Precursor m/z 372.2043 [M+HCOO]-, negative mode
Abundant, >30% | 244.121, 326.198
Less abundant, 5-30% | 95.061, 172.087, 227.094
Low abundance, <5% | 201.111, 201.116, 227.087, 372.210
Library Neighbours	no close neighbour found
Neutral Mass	327.2059
Formula	C18H25N5O
Smiles	C=CCC(CC)NC(=O)NCc1ccc(-n2nc(C)cc2C)nc1
Name	1-{[6-(3,5-dimethyl-1H-pyrazol-1-yl)pyridin-3-yl]methyl}-3-(hex-5-en-3-yl)urea
Instrument	Bruker timsTOF Pro 2
Collision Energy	20/40/60 eV combined
Ccs	201.3
